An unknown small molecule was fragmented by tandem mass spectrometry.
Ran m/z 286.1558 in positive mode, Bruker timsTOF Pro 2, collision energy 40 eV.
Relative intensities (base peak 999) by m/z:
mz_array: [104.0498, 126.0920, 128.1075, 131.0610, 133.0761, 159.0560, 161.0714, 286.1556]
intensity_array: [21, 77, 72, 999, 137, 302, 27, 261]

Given [M+H]+, one obtains M = 286.1558 - 1.0073 = 285.1485 Da.
21 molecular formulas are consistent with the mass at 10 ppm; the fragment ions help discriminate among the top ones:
C9H19N9S +0.4 ppm, 71%
C7H21FN7O2P +2.4 ppm, 99%
C16H19N3O2 +2.8 ppm, 100%
C9H16FN9O +8.2 ppm, 82%
Rather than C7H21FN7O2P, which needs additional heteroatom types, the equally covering C16H19N3O2 is selected (+2.8 ppm, RDBE 9).
Reading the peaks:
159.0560 C9H7N2O+, loss of C7H13NO
133.0761 C8H9N2+, loss of C8H11NO2
131.0610 C8H7N2+, loss of C8H13NO2
128.1075 C7H14NO+, loss of C9H6N2O
126.0920 C7H12NO+, loss of C9H8N2O
Each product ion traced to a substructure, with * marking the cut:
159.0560 *C(=O)Cc1c[nH]c2ncccc12
133.0761 *Cc1c[nH]c2ncccc12
131.0610 *Cc1c[nH]c2ncccc12
128.1075 *N1CCOC2CCCC21
Result: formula C16H19N3O2, SMILES O=C(Cc1c[nH]c2ncccc12)N1CCOC2CCCC21
